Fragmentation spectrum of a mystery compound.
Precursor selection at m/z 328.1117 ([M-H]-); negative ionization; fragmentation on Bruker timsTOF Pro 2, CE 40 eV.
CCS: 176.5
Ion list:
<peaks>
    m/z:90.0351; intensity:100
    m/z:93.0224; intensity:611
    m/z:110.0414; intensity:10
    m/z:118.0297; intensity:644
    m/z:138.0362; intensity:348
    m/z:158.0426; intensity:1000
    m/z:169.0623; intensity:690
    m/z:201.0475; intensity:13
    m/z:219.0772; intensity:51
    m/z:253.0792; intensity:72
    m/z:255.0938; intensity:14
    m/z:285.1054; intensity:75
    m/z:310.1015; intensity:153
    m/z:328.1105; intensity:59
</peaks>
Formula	C14H17F2N3O4
Smiles	NC(=O)C1(NC(=O)c2ccnc(OCC(F)F)c2)CCOCC1
